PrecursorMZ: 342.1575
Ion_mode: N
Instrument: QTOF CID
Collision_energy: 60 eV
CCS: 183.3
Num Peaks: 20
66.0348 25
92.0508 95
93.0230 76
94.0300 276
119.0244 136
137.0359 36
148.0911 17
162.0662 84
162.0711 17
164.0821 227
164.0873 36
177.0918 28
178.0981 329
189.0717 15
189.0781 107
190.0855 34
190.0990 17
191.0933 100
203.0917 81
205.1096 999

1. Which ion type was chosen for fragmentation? [M-H]-
2. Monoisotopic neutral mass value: 343.1644
3. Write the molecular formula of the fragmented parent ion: C17H20N5O3-
4. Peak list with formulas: 205.1096 C10H13N4O-, 178.0981 C9H12N3O-, 94.0300 C5H4NO-
5. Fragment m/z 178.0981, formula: C9H12N3O-
6. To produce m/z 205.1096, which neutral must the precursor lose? C7H7NO2
7. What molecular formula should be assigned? C17H21N5O3
8. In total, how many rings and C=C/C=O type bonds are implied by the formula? 10
9. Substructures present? amide, phenol, methoxy, aniline nitrogen, pyridine, pyrrolidine, pyrimidine
10. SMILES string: COc1cccnc1C(=O)N1CCC(c2cc(O)nc(N(C)C)n2)C1
